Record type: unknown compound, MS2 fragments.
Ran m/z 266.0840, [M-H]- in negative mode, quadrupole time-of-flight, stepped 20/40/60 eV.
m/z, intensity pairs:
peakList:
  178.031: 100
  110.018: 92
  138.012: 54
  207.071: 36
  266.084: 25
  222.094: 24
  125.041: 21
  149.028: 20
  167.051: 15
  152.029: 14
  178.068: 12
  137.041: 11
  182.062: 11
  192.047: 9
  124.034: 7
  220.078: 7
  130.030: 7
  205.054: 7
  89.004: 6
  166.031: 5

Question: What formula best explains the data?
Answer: C13H14FNO4
Question: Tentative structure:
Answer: COc1ccc(C(=O)N(CC(=O)O)C2CC2)cc1F
